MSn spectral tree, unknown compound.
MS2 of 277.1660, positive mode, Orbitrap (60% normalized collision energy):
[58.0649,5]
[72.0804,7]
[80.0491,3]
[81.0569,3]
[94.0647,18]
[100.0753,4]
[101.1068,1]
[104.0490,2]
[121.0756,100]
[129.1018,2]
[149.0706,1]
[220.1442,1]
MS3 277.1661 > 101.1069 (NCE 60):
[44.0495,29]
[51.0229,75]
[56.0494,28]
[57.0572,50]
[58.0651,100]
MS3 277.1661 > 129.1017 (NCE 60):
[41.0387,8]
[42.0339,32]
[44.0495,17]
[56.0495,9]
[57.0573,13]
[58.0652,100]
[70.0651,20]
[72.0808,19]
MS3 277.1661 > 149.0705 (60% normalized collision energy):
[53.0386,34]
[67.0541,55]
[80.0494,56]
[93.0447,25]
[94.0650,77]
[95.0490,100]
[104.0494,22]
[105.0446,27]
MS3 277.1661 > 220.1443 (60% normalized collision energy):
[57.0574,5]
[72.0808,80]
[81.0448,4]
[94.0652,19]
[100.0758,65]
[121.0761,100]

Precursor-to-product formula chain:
C14H21N4O2+ -(C9H8N2O2)-> C5H13N2+
C14H21N4O2+ -(C8H8N2O)-> C6H13N2O+
C14H21N4O2+ -(C6H12N2O)-> C8H9N2O+
C14H21N4O2+ -(C2H3NO)-> C12H18N3O+
Question: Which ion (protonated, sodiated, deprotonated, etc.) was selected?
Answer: [M+H]+
Question: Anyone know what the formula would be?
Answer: C14H20N4O2
Question: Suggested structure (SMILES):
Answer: C(=O)(C1CCCc2[nH]ncc21)N1CC(=O)N(C)C(C)C1
